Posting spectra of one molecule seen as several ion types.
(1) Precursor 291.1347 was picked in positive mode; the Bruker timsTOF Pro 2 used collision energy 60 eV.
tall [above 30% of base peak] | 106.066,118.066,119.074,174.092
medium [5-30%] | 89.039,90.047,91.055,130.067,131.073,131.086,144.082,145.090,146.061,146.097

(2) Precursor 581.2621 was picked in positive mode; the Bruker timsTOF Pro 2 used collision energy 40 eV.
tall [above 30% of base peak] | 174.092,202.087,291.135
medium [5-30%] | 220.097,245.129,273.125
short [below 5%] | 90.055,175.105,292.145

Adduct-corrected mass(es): 290.1274 from 291.1347 as [M+H]+; 290.1274 from 581.2621 as [2M+H]+.
Composition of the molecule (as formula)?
C15H18N2O4
Identify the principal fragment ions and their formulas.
from the [2M+H]+ precursor, 291.135 C15H19N2O4+, 273.125 C15H17N2O3+, 245.129 C14H17N2O2+, 202.087 C12H12NO2+, 174.092 C11H12NO+
2D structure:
CC(NC(=O)Cc1ccc(N2CCCC2=O)cc1)C(=O)O
